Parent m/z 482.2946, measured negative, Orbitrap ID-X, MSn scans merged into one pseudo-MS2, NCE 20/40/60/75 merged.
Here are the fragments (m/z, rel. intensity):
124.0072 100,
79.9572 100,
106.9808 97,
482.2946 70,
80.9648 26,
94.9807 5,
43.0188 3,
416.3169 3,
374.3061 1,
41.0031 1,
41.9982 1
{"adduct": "[M-H]-", "formula": "C26H45NO5S", "np_class": "Terpenoids / Steroids / Cholane steroids", "smiles": "CC(CCC(=O)NCCS(=O)(=O)O)C1CCC2C3CCC4CC(O)CCC4(C)C3CCC12C", "name": "Taurolithocholic acid", "main_family": "Hominidae"}
